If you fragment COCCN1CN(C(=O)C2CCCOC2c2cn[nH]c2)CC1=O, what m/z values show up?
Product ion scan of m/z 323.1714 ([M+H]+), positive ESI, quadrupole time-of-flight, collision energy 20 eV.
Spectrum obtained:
mass/charge = 323.172,248.104,236.104,208.108,181.097,179.082,151.087,145.098,143.082,135.092,113.071,88.076
Abund = 64,8,37,17,16,100,9,92,67,18,20,22
